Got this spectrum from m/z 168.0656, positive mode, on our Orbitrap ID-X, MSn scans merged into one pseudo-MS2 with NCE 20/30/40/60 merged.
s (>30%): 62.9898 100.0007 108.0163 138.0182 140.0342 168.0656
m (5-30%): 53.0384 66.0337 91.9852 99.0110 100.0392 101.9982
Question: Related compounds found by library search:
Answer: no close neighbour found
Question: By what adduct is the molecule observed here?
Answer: [M+H]+
Question: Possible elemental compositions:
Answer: C8H9NO3 (+0.5 ppm), C6H11F2NS (+1.8 ppm)
Question: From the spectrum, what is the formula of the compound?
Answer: C8H9NO3
Question: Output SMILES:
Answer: Cc1cc(C2(C(=O)O)CC2)on1
